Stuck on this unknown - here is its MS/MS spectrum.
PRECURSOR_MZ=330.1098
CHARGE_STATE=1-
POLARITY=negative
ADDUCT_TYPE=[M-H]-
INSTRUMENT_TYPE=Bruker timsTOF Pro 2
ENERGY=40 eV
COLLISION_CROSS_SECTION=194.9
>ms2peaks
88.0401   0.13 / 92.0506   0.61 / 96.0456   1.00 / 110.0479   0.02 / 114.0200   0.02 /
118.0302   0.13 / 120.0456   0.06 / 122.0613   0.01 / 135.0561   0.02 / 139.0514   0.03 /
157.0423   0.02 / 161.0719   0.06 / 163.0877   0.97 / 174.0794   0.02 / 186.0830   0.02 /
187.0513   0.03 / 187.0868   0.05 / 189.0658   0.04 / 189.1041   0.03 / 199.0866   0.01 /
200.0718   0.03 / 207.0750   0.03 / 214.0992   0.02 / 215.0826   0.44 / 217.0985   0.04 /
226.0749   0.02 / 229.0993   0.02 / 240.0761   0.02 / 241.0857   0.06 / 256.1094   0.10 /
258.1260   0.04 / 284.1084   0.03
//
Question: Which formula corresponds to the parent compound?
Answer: C16H17N3O5
Question: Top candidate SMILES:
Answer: O=C(Nc1ccc(C(=O)NC(C)C(=O)O)cc1)c1ncoc1CC
